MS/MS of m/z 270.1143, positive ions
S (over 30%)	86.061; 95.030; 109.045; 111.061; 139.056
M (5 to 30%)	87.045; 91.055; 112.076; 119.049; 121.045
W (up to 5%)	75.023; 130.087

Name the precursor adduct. [M+H]+. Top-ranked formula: C13H16FNO4. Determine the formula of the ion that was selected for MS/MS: C13H17FNO4+. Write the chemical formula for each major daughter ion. 139.056 C8H8FO+, 95.030 C6H4F+, 86.061 C4H8NO+. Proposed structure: C(CNC(=O)C(C)Oc1ccc(F)cc1)CC(=O)O. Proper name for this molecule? 4-[2-(4-fluorophenoxy)propanamido]butanoic acid. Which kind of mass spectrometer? Bruker timsTOF Pro 2. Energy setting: 40 eV. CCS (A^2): 161.2.
